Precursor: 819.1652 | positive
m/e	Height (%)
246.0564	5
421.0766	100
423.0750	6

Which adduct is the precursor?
[2M+Na]+
Suggest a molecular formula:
C19H18N4O2S2
Which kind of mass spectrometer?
Bruker timsTOF Pro 2
CE:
stepped 20/40/60 eV
Collision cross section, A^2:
263.4
